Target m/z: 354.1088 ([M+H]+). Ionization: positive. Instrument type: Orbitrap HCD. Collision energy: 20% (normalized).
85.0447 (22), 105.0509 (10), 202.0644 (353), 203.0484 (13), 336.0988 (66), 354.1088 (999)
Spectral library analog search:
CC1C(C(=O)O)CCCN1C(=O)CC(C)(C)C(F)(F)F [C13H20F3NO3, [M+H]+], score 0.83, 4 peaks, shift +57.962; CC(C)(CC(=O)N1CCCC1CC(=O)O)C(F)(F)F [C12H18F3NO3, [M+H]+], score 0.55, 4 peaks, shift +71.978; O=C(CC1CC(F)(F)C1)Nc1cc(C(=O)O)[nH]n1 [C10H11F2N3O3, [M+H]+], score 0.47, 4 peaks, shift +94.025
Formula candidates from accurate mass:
C18H15N3O5 (+1.0 ppm), C19H19N3S2 (-1.5 ppm), C13H18F3N3O3S (-1.6 ppm), C17H20ClNO5 (-4.2 ppm), C8H22ClFN5O5P (-4.5 ppm); 45 CHNOPSFCl formulas within 5 ppm
Elemental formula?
C13H18F3N3O3S
Fragment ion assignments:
336.0988 C13H17F3N3O2S+; 202.0644 C7H12N3O2S+
Neutral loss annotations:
H2O (water) to 336.0988
Ring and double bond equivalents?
5
Putative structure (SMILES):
CCC(CC(F)(F)F)C(=O)Nc1ccc(S(=O)(=O)N(C)C)cn1
